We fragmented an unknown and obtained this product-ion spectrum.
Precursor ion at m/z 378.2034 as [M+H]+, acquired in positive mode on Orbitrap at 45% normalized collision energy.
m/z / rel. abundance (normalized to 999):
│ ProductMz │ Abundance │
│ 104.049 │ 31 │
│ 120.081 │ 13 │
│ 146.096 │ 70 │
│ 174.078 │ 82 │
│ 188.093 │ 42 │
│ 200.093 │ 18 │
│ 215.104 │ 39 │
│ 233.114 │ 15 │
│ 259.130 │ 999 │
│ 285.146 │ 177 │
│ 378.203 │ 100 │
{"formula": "C20H23N7O", "smiles": "C1CN(c2nc(N3CCN(c4ccccc4)CC3)nc3nccnc23)CCO1", "name": "4-[2-(4-phenylpiperazinyl)pteridin-4-yl]morpholine"}
